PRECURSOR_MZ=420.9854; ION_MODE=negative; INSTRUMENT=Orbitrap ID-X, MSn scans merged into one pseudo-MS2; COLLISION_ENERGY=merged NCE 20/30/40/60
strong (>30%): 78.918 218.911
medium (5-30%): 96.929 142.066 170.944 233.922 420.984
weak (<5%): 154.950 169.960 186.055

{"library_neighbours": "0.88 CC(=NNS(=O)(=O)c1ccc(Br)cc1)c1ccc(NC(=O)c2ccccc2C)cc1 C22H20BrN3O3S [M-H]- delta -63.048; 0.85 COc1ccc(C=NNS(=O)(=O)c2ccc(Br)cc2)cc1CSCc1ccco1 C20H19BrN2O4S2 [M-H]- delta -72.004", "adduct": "[M-H]-", "neutral_mass": "421.9936", "formula": "C17H15BrN2O4S", "fragments": "233.922 C6H5BrNO2S-; 218.911 C6H4BrO2S-; 78.918 Br-", "groups": "carboxylic acid, sulfonamide, benzene ring, indole, aryl bromide", "smiles": "O=C(O)C(Cc1c[nH]c2ccccc12)NS(=O)(=O)c1ccc(Br)cc1"}
